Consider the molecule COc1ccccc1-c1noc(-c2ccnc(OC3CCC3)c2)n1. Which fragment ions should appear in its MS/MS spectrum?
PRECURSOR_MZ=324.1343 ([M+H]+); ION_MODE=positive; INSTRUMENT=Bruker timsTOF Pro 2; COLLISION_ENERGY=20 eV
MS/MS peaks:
**Abundant [> 30 %]** 270.0879 [C14H12N3O3+] 122.0241
**Less abundant [5–30 %]** 324.1348 [C18H18N3O3+]
CCS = 184.8
